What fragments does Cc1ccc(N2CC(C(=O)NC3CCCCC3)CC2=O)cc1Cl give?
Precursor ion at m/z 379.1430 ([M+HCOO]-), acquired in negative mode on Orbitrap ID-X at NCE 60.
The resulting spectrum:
x = { 44.998,146.961,152.108,180.103 };
height = { 100,6,7,21 };
